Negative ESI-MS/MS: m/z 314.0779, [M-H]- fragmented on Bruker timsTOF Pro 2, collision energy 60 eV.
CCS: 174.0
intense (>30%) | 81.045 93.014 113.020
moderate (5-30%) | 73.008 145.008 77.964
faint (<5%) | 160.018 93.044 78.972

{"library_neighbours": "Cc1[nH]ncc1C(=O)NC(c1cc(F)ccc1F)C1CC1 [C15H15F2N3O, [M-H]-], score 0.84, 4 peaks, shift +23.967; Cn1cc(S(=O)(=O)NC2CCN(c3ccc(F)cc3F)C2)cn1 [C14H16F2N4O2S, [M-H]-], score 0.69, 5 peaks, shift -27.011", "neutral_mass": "315.0853", "formula": "C13H15F2N3O2S", "fragments": "113.020 C6H3F2-; 81.045 C4H5N2-; 73.008 C6H-", "rdbe": "7", "smiles": "Cn1nccc1S(=O)(=O)NC(C)(C)c1ccc(F)c(F)c1"}
